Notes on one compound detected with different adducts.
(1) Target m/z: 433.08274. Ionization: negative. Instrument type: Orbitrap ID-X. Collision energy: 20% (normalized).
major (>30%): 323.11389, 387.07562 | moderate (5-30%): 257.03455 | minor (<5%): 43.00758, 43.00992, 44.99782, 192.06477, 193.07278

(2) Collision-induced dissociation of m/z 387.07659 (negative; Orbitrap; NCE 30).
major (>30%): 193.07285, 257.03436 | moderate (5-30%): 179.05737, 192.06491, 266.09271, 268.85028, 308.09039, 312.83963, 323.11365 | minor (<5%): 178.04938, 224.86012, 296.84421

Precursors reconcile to 388.0845 from 433.08274 as [M+HCOO]-, 388.0839 from 387.07659 as [M-H]-.
Question: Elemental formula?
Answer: C17H16N4O5S
Question: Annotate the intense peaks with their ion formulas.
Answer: from the [M+HCOO]- precursor, 387.07562 C17H15N4O5S-; 257.03455 C8H9N4O4S-; 193.07278 C8H9N4O2-
Question: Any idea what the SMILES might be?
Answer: Cn1c(=O)c2c(nc(S(C)(=O)=O)n2C)n(CC#Cc2cccc(O)c2)c1=O
